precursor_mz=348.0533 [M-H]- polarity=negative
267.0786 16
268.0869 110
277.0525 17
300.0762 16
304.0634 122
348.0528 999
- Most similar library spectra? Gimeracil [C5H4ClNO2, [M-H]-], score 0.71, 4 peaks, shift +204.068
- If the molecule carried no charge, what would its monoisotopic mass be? 349.0618
- Formulas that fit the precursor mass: C17H16FNO2S2 (-0.2 ppm), C14H13Cl2N7 (-1.1 ppm), C11H13ClF5N3O2 (-3.1 ppm), C19H12ClN3O2 (-3.5 ppm), C16H15NO6S (-4.1 ppm); 53 CHNOPSFCl formulas within 5 ppm
- Formula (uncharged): C19H12ClN3O2
- What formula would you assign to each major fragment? 304.0634 C18H11ClN3-, 268.0869 C18H10N3-
- Can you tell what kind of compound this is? Naphthyridines
- Compound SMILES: O=C(O)c1ccc2c(c1)nc(Nc1cccc(Cl)c1)c1ccncc12
- What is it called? Silmitasertib
- MS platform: Orbitrap ID-X
- Which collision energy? NCE 20/45/60 merged
